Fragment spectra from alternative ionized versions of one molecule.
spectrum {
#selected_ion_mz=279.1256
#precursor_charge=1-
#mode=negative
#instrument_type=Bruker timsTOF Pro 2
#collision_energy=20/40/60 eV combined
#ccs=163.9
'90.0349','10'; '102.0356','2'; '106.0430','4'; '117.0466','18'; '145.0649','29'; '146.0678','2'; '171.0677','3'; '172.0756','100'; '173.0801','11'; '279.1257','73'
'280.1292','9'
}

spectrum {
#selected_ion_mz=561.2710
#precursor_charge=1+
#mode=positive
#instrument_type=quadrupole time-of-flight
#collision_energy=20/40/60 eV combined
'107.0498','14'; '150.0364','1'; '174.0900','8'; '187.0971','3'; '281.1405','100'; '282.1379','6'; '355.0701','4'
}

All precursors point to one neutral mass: 280.1329 from 279.1256 as [M-H]-, 280.1319 from 561.2710 as [2M+H]+.
1. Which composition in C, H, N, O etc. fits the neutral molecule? C16H16N4O
2. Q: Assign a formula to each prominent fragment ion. from the [2M+H]+ precursor, 281.1405 C16H17N4O+, 107.0498 C7H7O+
3. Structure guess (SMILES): Cc1nc(-c2cccc(NCc3cccc(O)c3)c2)n[nH]1
